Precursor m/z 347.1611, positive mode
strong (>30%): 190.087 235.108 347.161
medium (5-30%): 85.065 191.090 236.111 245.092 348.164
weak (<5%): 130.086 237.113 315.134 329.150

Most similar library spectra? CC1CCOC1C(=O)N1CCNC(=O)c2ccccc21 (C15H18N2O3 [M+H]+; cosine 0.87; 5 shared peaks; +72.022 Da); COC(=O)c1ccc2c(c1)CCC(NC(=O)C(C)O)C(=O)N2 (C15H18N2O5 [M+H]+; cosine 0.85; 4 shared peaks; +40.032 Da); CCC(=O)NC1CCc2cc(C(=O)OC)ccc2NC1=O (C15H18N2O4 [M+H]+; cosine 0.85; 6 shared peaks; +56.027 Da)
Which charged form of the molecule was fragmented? [M+H]+
Give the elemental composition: C18H22N2O5
Precursor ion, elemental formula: C18H23N2O5+
Proposed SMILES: C1(NC(=O)C2CCCCO2)CCc2cc(C(=O)OC)ccc2NC1=O
MS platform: Bruker timsTOF Pro 2
CE: 20 eV
Collision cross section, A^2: 186.3
